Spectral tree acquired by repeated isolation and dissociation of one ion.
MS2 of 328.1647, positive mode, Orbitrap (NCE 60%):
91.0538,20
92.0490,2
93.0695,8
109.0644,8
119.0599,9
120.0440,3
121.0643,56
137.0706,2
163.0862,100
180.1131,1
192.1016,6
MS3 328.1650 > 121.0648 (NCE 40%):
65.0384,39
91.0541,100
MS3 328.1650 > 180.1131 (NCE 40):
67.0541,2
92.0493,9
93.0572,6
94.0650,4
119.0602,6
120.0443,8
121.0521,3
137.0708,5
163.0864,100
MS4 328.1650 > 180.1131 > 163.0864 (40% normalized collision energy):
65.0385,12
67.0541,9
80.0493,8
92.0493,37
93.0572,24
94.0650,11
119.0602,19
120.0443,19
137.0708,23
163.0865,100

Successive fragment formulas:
C18H22N3O3+ -(C10H13N3O2)-> C8H9O+
C18H22N3O3+ -(C9H8O2)-> C9H14N3O+ -(H3N)-> C9H11N2O+
- So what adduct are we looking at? [M+H]+
- Proposed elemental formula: C18H21N3O3
- Enter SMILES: C(Cn1nc(C2CC2)ccc1=O)NC(=O)Cc1ccccc1OC
